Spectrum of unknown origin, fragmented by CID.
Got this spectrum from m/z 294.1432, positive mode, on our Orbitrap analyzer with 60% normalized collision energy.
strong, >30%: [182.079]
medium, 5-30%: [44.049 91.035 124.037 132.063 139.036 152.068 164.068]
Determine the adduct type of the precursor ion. [M+H]+
Which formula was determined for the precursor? C12H19F3N3O2+
Which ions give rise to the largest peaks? 182.079 C7H11F3NO+, 164.068 C7H9F3N+, 152.068 C6H9F3N+, 139.036 C5H6F3O+, 91.035 C4H5F2+
Which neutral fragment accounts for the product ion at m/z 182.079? C5H8N2O
Suggest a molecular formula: C12H18F3N3O2
How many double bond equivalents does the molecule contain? 4
Does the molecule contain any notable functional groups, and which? alcohol; tertiary amine; piperidine; trifluoromethyl
Predicted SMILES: CCCc1nc(CN2CCCC(O)(C(F)(F)F)C2)no1
